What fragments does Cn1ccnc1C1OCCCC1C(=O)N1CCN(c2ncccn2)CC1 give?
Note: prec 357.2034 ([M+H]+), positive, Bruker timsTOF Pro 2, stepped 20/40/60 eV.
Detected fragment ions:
Mz: 193.0977, RelativeIntensity: 100, ion: C10H13N2O2+
Mz: 357.2042, RelativeIntensity: 45, ion: C18H25N6O2+
Mz: 149.0805, RelativeIntensity: 11
Mz: 111.0444, RelativeIntensity: 10, ion: C6H7O2+
Mz: 191.0933, RelativeIntensity: 8, ion: C9H11N4O+
Mz: 147.0921, RelativeIntensity: 8, ion: C9H11N2+
Mz: 109.0400, RelativeIntensity: 7, ion: C5H5N2O+
Mz: 148.0882, RelativeIntensity: 7, ion: C8H10N3+
Mz: 122.0728, RelativeIntensity: 7, ion: C6H8N3+
Mz: 121.0764, RelativeIntensity: 6, ion: C7H9N2+
Mz: 165.0664, RelativeIntensity: 6, ion: C8H9N2O2+
Mz: 175.0876, RelativeIntensity: 5, ion: C10H11N2O+
Mz: 95.0607, RelativeIntensity: 4, ion: C5H7N2+
Mz: 133.0714, RelativeIntensity: 3
Mz: 120.0690, RelativeIntensity: 3, ion: C7H8N2+
Mz: 149.1074, RelativeIntensity: 3, ion: C9H13N2+
Mz: 165.1028, RelativeIntensity: 2, ion: C9H13N2O+
Mz: 137.0712, RelativeIntensity: 2, ion: C7H9N2O+
